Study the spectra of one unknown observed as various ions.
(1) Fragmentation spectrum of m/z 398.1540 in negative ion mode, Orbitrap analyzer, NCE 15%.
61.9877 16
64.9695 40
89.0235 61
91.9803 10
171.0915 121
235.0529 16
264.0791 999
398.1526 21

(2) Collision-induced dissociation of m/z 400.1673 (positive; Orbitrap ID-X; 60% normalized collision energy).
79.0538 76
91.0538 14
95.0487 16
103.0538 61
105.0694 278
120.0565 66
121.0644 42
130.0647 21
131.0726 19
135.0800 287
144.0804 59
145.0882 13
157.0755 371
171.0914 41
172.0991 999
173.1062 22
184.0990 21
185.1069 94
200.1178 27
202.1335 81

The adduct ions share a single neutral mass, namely 399.1613 from 398.1540 as [M-H]-; 399.1600 from 400.1673 as [M+H]+.
1. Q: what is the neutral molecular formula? C21H25N3O3S
2. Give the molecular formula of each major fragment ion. from the [M+H]+ precursor, 185.1069 C12H13N2+, 172.0991 C11H12N2+, 157.0755 C10H9N2+, 135.0800 C9H11O+, 105.0694 C8H9+
3. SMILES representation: COc1ccc(CCS(=O)(=O)NCCc2ccc(-c3ccnn3C)cc2)cc1
